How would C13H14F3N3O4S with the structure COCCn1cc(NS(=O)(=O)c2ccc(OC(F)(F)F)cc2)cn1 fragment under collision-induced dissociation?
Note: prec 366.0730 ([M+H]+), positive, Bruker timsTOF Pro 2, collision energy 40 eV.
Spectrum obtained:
[81.045 0.06]; [82.052 0.08]; [86.060 0.43]; [96.056 0.30]; [108.056 0.18]; [110.071 0.08]; [140.082 1.00]; [208.988 0.07]
Collision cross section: 182.2
